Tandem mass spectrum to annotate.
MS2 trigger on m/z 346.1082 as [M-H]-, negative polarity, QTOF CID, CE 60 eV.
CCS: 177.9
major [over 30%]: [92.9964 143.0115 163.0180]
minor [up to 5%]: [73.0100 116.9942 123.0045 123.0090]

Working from [M-H]-: M = 346.1082 + 1.0073 = 347.1155 Da.
formula_candidates=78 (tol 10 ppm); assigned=C16H17F4NO3; error=+2.9 ppm; rdbe=7
Reading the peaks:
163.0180 C7H3F4-, loss of C9H13NO3
143.0115 C7H2F3-, loss of C9H14FNO3
123.0045 C7HF2-, loss of C9H15F2NO3
Substructure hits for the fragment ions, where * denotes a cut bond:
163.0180 *c1cc(F)cc(C(F)(F)F)c1
Match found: C16H17F4NO3 / O=C(O)CC1CCCN(C(=O)c2cc(F)cc(C(F)(F)F)c2)CC1
